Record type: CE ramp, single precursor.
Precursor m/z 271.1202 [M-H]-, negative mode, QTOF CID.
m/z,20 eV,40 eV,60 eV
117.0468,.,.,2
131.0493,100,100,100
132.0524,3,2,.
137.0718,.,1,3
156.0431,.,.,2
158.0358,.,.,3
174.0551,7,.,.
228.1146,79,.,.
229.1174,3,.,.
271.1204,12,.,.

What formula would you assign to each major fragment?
228.1146 C13H14N3O-
Which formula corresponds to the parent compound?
C14H16N4O2
Identity:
{4-[5-(1-cyclopropylethyl)-1,2,4-oxadiazol-3-yl]phenyl}urea
What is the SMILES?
CC(c1nc(-c2ccc(NC(N)=O)cc2)no1)C1CC1
